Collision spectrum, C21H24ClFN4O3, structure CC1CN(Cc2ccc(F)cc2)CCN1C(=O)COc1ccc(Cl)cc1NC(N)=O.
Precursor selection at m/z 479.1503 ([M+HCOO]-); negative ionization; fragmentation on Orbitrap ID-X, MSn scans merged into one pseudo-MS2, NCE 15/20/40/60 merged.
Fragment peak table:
<mz>41.998 44.998 126.011 140.998 154.006 182.001 390.137 433.142</mz>
<y>0.09 0.03 0.11 0.19 0.22 0.20 0.03 1.00</y>
<annotation>"CNO-" "" "C6H5ClN-" "" "" "" "C20H22ClFN3O2-" ""</annotation>
